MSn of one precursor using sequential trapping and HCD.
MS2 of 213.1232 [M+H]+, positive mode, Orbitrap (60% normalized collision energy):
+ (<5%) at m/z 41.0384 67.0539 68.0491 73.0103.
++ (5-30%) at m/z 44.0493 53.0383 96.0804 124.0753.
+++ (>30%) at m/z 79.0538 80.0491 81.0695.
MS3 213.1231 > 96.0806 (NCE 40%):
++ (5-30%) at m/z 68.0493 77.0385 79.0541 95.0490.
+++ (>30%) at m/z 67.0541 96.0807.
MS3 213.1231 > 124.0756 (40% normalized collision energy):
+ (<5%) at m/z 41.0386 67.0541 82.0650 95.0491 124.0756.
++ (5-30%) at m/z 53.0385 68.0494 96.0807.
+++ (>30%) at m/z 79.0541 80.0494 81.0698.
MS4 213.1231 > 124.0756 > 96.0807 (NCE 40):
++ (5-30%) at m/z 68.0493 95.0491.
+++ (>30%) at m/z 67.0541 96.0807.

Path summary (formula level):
C10H17N2O3+ -(C4H7NO3)-> C6H10N+
C10H17N2O3+ -(C3H7NO2)-> C7H10NO+ -(CO)-> C6H10N+
Q: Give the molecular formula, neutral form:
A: C10H16N2O3
Q: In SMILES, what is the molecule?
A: CC(NC(=O)N1CC2CCC1C2)C(=O)O
